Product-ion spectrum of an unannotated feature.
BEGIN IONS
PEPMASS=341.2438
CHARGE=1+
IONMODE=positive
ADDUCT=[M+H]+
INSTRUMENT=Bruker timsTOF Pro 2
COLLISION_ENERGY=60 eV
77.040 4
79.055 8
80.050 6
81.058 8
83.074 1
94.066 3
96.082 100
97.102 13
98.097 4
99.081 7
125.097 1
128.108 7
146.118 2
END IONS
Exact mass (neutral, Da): 340.2362. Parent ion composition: C18H33N2O4+. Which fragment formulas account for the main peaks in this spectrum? 128.108 C7H14NO+; 99.081 C6H11O+; 98.097 C6H12N+; 97.102 C7H13+; 96.082 C6H10N+; 81.058 C5H7N+; 80.050 C5H6N+; 79.055 C6H7+. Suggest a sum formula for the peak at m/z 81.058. C5H7N+. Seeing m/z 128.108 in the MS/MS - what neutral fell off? C11H19NO3. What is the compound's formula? C18H32N2O4. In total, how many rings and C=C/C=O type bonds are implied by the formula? 4. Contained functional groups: amide; alcohol; methoxy; piperidine. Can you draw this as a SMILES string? COCC1(O)CCN(C(=O)C(C)NC(=O)CC2CCCCC2)CC1.
